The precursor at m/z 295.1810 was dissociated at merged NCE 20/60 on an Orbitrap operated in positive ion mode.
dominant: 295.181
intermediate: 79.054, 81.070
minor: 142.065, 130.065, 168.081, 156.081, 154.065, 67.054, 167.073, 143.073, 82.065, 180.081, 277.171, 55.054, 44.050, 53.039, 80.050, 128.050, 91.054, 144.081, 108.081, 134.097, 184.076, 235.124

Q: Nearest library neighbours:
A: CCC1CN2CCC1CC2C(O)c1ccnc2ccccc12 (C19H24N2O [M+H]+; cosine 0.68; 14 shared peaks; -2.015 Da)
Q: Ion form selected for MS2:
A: [M+H]+
Q: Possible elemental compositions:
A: C11H24ClFN6 (+0.8 ppm), C19H22N2O (+1.7 ppm), C11H26N4O3S (+3.9 ppm), C18H27ClO (-4.5 ppm); 8 CHNOPSFCl formulas within 5 ppm
Q: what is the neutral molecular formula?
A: C19H22N2O
Q: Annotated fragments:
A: 168.081 C12H10N+, 142.065 C10H8N+, 130.065 C9H8N+, 81.070 C6H9+, 79.054 C6H7+
Q: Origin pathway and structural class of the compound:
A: Alkaloids; Tryptophan alkaloids
Q: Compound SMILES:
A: C=CC1CN2CCC1CC2C(O)c1ccnc2ccccc12
Q: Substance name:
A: cinchonine
